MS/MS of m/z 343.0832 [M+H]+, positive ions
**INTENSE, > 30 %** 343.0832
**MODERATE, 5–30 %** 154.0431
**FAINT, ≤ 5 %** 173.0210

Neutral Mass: 342.0762
Formula: C14H13F3N4OS
Rdbe: 9
Smiles: c1(C(F)(F)F)ccccc1C(=O)NC1CN(c2nnc(C)s2)C1
Instrument: Orbitrap ID-X
Collision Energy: 20% (normalized)
